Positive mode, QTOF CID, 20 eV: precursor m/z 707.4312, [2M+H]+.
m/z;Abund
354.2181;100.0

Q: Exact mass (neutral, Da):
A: 353.2103
Q: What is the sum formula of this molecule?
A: C21H27N3O2
Q: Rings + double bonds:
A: 10
